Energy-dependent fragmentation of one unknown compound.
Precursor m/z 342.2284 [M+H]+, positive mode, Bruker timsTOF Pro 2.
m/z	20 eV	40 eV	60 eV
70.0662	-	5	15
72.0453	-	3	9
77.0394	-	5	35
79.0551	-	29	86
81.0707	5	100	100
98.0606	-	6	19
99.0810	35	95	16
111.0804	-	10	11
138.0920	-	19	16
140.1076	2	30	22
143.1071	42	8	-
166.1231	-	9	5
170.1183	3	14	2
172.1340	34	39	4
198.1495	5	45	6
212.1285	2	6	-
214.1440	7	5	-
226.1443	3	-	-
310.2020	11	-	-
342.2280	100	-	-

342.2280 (C18H32NO5+) rules the low-energy spectrum, and 81.0707 (C6H9+) rules the high-energy one.
What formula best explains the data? C18H31NO5
Which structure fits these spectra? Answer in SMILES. COC1CCC2OCCN(C(=O)C(C)OCC3CCCCO3)C2C1
